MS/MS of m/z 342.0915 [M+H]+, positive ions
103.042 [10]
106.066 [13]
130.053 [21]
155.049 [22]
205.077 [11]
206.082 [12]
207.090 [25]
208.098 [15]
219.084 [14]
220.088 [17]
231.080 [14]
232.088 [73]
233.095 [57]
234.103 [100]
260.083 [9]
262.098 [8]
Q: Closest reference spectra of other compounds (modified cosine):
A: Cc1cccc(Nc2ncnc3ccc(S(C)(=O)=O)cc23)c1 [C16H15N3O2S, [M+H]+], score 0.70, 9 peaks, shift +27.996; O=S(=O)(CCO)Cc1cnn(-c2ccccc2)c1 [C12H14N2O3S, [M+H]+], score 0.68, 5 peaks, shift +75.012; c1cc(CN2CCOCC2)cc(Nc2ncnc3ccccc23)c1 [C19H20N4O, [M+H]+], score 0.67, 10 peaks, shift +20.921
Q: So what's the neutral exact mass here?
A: 341.0834
Q: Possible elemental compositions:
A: C17H15N3O3S (+2.4 ppm), C14H13F6NO2 (-2.4 ppm), C16H17ClFNO4 (+3.5 ppm), C18H8FN7 (+5.0 ppm), C10H20N3O6PS (+9.3 ppm); 86 CHNOPSFCl formulas within 10 ppm
Q: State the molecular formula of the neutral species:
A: C17H15N3O3S
Q: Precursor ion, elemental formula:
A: C17H16N3O3S+
Q: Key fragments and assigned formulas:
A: 234.103 C15H12N3+, 232.088 C15H10N3+, 220.088 C14H10N3+, 130.053 C8H6N2+, 106.066 C7H8N+
Q: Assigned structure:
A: CS(=O)(=O)c1ccc2ncnc(Nc3ccc4c(c3)COC4)c2c1
Q: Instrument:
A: Bruker timsTOF Pro 2
Q: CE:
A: 60 eV
Q: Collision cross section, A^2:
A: 187.8
